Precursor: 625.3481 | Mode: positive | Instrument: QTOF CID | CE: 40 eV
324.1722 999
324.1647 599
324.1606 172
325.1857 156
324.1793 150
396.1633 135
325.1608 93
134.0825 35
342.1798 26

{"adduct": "[2M+Na]+", "formula": "C17H23N3O2"}
